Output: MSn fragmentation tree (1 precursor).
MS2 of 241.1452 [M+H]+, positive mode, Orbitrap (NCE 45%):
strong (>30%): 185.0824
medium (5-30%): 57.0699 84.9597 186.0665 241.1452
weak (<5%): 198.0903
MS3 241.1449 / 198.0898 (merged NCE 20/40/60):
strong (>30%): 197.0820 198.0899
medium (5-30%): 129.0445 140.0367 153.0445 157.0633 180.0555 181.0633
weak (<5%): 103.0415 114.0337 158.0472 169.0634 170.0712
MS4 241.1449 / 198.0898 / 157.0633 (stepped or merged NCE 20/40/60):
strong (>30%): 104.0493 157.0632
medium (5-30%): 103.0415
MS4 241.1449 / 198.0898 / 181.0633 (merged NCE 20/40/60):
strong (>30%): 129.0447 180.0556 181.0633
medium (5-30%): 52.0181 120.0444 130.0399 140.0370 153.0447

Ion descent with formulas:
C14H17N4+, minus C3H7 gives C11H10N4+, minus C2H3N gives C9H7N3+
C14H17N4+, minus C3H7 gives C11H10N4+, minus H3N gives C11H7N3+
FORMULA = C14H16N4
CLASS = Organoheterocyclic compounds > Quinolines and derivatives > Imidazoquinolines
SMILES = n1c(N)c2ncn(CC(C)C)c2c2ccccc12
NAME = Imiquimod
